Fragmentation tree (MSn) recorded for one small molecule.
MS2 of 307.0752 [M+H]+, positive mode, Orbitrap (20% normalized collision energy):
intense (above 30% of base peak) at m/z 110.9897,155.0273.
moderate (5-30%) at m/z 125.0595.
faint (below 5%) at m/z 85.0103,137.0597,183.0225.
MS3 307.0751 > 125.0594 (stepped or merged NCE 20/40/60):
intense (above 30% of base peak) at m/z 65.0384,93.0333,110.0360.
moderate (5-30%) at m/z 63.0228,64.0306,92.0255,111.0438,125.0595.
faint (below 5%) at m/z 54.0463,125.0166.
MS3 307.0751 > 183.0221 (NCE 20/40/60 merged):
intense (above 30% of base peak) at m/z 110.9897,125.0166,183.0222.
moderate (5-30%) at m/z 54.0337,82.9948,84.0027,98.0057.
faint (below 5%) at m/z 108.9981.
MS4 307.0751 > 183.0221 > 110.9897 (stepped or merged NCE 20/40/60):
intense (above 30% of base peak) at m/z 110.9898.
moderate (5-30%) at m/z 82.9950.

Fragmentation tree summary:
C14H15N2O4S+ -(C7H6N2O2S)-> C7H9O2+
C14H15N2O4S+ -(C7H8O2)-> C7H7N2O2S+ -(C2H4N2O)-> C5H3OS+
Formula	C14H14N2O4S
Name	N'-[2-(2-methoxyphenoxy)acetyl]-2-thiophenecarbohydrazide
Smiles	COc1ccccc1OCC(=O)NNC(=O)c1cccs1
